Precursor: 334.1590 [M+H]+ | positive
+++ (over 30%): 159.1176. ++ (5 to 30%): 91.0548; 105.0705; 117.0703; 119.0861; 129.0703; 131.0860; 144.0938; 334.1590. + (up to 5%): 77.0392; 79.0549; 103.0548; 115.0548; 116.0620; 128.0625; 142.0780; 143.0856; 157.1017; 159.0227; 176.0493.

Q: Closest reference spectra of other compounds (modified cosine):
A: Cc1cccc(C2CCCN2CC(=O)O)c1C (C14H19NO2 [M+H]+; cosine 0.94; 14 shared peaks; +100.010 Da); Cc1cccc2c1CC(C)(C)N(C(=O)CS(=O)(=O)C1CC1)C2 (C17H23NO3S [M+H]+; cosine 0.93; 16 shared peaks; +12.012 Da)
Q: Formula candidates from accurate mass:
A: C15H17F2N7 (+1.1 ppm), C17H23N3O2S (+1.9 ppm), C11H26Cl2FN5O (+5.6 ppm), C10H24FN3O8 (-9.1 ppm), C15H22F3N3S (+9.2 ppm); 47 CHNOPSFCl formulas within 10 ppm
Q: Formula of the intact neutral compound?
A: C17H23N3O2S
Q: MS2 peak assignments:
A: 159.1176 C12H15+; 131.0860 C10H11+; 129.0703 C10H9+
Q: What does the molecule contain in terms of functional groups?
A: sulfonamide; benzene ring; imidazole
Q: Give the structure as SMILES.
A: Cc1cccc2c1CC(C)(C)N(S(=O)(=O)c1cn(C)c(C)n1)C2
Q: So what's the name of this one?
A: 2-[(1,2-dimethyl-1H-imidazol-4-yl)sulfonyl]-3,3,5-trimethyl-1,2,3,4-tetrahydroisoquinoline
Q: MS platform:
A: Bruker timsTOF Pro 2
Q: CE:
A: stepped 20/40/60 eV
Q: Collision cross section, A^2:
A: 173.5
